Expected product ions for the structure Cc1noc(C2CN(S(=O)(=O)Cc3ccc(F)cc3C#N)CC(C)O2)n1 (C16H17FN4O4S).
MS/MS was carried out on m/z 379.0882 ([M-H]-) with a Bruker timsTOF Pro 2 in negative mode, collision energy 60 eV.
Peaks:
95.0258|2
113.0264|27
114.0343|4
117.0206|7
119.9889|2
120.0251|8 "C7H3FN-"
120.9997|12
122.0358|3 "C5H4N3O-"
125.0341|4 "C5H5N2O2-"
131.9907|5 "C7H2NS-"
132.9986|5
133.0325|38 "C5H9O2S-"
134.0407|100 "C8H5FN-"
147.9884|4
148.9941|58
149.0281|3 "C5H9O3S-"
